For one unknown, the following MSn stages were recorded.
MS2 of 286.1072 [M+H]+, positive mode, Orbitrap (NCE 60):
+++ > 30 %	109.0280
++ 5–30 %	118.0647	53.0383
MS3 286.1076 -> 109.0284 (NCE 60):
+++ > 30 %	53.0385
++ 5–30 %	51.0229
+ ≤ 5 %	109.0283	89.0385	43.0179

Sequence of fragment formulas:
C16H16NO4+ -(C10H11NO2)-> C6H5O2+
Q: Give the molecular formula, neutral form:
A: C16H15NO4
Q: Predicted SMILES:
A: Cc1ccc(C(=O)N2CC(CC(=O)O)c3ccccc32)o1
